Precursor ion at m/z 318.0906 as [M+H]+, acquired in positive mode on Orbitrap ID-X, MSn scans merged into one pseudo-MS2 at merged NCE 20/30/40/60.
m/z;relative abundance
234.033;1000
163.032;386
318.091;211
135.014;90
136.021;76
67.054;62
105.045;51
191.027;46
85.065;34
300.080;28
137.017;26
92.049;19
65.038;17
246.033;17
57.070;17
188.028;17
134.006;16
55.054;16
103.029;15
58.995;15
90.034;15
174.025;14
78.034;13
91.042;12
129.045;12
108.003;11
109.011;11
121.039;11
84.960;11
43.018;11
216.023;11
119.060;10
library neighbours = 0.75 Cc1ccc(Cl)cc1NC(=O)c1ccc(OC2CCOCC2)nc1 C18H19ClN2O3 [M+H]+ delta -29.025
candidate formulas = C15H15N3O3S (-0.3 ppm), C7H17ClFN7O2S (-1.2 ppm), C15H12F5NO (-1.8 ppm), C10H18F2NO6P (-2.1 ppm); 29 CHNOPSFCl formulas within 5 ppm
formula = C15H15N3O3S
smiles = Cn1c(=O)n(CC2CCCO2)c(=O)c2c3cccnc3sc21
